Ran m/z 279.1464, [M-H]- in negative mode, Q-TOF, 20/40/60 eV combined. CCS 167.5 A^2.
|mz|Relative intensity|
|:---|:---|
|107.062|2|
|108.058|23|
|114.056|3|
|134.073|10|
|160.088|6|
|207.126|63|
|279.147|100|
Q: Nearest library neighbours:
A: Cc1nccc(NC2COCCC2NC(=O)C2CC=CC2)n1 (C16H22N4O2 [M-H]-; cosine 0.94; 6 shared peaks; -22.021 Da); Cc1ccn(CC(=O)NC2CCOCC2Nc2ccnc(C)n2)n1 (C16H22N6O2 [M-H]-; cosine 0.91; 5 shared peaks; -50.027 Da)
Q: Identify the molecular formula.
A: C13H20N4O3
Q: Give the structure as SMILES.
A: COCC(=O)NC1CCOCC1Nc1ccnc(C)n1
